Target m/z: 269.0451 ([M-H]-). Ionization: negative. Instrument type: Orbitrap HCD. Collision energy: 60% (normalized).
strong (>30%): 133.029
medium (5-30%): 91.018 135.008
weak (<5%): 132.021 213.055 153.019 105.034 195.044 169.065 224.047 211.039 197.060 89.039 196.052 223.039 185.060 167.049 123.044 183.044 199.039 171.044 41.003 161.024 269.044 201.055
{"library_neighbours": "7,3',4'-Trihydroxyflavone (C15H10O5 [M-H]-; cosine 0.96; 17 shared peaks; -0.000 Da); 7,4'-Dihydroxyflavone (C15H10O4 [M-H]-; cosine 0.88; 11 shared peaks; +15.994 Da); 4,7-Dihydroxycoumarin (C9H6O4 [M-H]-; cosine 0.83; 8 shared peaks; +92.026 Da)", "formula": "C15H10O5", "fragments": "135.008 C7H3O3-, 133.029 C8H5O2-, 91.018 C6H3O-", "np_class": "Shikimates and Phenylpropanoids / Flavonoids / Aurones", "smiles": "O=C1C(=Cc2ccc(O)c(O)c2)Oc2cc(O)ccc21", "name": "Sulfuretin"}
